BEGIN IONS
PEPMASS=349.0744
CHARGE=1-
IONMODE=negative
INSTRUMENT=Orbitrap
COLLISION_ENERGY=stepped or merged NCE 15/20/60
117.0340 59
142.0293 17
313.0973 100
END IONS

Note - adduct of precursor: [M+Cl]-
Molecular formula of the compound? C20H14N2O2
Compound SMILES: c12ccccc1oc(C(=O)NN=Cc1cccc3ccccc13)c2
